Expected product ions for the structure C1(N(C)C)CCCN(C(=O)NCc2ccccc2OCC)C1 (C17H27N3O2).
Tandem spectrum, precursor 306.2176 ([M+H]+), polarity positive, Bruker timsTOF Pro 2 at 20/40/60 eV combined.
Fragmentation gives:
strong (>30%): 84.081 91.055 135.081 306.218
medium (5-30%): 107.050 155.119 261.160
CCS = 170.6
